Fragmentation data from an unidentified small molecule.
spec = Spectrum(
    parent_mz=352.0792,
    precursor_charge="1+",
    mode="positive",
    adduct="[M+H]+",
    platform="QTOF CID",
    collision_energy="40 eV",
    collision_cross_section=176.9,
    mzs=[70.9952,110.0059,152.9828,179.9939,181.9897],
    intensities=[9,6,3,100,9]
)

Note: [M+H]+ assumed; M = 352.0792 - 1.0073 = 351.0719 Da.
Taking C15H17N3O3S2 from the 108 candidates at 10 ppm (+2.3 ppm error, RDBE 9).
My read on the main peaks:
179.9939 C8H6NS2+, loss of C7H12N2O3
110.0059 C5H4NS+, loss of C10H14N2O3S
Putative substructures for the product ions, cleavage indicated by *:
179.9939 *Cc1csc(-c2ccsc2)n1
Annotation: COC(=O)CC1C(=O)NCCN1Cc1csc(-c2ccsc2)n1, C15H17N3O3S2
